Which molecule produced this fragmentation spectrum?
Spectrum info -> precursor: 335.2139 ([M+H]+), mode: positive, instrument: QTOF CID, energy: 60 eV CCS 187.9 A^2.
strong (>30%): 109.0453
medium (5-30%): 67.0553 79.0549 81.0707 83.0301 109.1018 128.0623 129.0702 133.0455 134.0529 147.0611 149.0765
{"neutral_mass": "334.2057", "precursor_ion": "C19H28FN2O2+", "diagnostic_ions": "109.0453 = fluorobenzyl", "formula": "C19H27FN2O2", "groups": "alcohol; urea; benzene ring; aryl fluoride", "smiles": "O=C(NCCC1CCCCC1O)NC1CC(c2ccccc2F)C1", "name": "1-{2-[(1RS,2RS)-2-hydroxycyclohexyl]ethyl}-3-[(1r,3r)-3-(2-fluorophenyl)cyclobutyl]urea"}
